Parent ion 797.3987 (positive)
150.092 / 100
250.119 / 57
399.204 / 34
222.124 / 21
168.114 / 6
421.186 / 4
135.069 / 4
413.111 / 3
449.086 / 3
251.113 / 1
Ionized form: [2M+H]+
Formula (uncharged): C21H26N4O4
Annotate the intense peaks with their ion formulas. 250.119 C12H16N3O3+; 222.124 C11H16N3O2+; 168.114 C8H14N3O+; 150.092 C9H12NO+
Deduced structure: COc1ccc(C)cc1N1CC(C(=O)Nc2cnn(CC3CCCO3)c2)CC1=O
Give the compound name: 1-(2-methoxy-5-methylphenyl)-5-oxo-N-{1-[(oxolan-2-yl)methyl]-1H-pyrazol-4-yl}pyrrolidine-3-carboxamide
Instrument: Bruker timsTOF Pro 2
Collision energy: 60 eV
CCS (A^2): 277.2
